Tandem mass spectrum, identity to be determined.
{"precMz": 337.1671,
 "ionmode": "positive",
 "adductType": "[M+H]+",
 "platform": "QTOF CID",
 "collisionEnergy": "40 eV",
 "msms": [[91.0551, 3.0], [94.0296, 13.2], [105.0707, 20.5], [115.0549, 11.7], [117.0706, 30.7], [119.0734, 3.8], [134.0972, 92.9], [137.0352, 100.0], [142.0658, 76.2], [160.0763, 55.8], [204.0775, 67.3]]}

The [M+H]+ assignment implies a neutral mass of 337.1671 - 1.0073 = 336.1598 Da.
Accurate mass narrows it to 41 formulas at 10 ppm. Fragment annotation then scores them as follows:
C16H21FN4O3 +0.2 ppm, 100%
C19H20N4O2 +3.6 ppm, 100%
C16H24N4O2S -6.5 ppm, 100%
Parsimony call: C19H20N4O2 (+3.6 ppm, RDBE 12) beats C16H21FN4O3, which covers the fragments equally but needs more heteroatom kinds.
Product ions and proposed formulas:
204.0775 C10H10N3O2+, loss of C9H11N
160.0763 C10H10NO+, loss of C9H11N3O
142.0658 C10H8N+, loss of C9H13N3O2
137.0352 C6H5N2O2+, loss of C13H16N2
134.0972 C9H12N+, loss of C10H9N3O2
Explained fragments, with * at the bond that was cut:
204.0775 *C(=O)Nc1ncccc1OCCCC#N
160.0763 *C(=O)N1CCc2ccccc2C1
137.0352 *Oc1cccnc1NC(*)=O
134.0972 *N1CCc2ccccc2C1
Assigned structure N#CCCCOc1cccnc1NC(=O)N1CCc2ccccc2C1; molecular formula C19H20N4O2.
